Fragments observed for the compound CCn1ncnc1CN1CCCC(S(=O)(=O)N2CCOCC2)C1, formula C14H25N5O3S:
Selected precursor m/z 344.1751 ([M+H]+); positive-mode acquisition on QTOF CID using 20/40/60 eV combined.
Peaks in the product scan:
Dominant (> 30 %): [96.0814 / 98.0970 / 193.1454 / 247.1113 / 344.1759]
Intermediate (5–30 %): [100.0764 / 162.0588 / 257.1068]
